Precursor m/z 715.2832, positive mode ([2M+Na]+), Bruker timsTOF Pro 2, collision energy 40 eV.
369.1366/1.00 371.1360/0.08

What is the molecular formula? C17H22N4O2S
